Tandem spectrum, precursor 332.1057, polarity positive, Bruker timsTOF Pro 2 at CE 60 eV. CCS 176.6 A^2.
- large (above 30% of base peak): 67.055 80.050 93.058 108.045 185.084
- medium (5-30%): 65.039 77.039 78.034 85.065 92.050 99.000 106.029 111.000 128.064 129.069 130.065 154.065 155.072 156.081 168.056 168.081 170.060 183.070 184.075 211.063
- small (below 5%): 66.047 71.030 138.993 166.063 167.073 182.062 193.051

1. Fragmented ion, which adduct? [M+H]+
2. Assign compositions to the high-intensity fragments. 185.084 C12H11NO+, 108.045 C6H6NO+, 93.058 C6H7N+, 80.050 C5H6N+, 67.055 C5H7+
3. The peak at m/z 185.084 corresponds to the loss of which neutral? C6H8ClO2
4. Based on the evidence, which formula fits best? C18H18ClNO3
5. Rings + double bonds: 10
6. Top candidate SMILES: c1ccc(Oc2ccccc2NC(=O)C2CCOCC2)c(Cl)c1
